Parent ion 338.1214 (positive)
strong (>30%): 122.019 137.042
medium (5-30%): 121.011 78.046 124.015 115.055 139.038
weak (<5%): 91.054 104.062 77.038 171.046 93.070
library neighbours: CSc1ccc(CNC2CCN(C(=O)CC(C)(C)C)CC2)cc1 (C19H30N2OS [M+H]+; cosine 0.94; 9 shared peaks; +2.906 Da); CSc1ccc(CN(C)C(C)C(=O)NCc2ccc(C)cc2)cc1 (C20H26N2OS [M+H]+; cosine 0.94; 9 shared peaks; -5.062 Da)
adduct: [M+H]+
neutral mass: 337.1136
candidate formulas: C20H19NO2S (+1.4 ppm), C17H20FNO3S (-2.0 ppm), C14H24ClNO4S (+7.9 ppm), C9H16F5N5O3 (-9.5 ppm); 63 CHNOPSFCl formulas within 10 ppm
formula: C20H19NO2S
fragments: 137.042 C8H9S+, 122.019 C7H6S+, 121.011 C7H5S+
diagnostic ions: 91.054 = benzyl/tropylium
smiles: CSc1ccc(CN(C)C(=O)c2cc3ccccc3cc2O)cc1
instrument: Bruker timsTOF Pro 2
collision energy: 60 eV
ccs: 183.4
